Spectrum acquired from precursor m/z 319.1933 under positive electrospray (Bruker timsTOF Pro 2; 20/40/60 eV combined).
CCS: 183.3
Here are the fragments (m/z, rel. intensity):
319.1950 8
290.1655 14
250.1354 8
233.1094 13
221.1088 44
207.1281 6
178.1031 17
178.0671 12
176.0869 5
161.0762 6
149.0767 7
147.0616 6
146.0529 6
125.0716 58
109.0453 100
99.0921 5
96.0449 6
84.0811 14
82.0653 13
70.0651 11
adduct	[M+H]+
precursor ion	C17H24FN4O+
diagnostic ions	109.0453 = fluorobenzyl; 84.0811 = tetrahydropyridinium (piperidine type); 70.0651 = pyrrolinium (proline/pyrrolidine immonium)
formula	C17H23FN4O
smiles	c1(C2CCN(C(=O)NC3C4CNCC43)CC2N)ccc(F)cc1
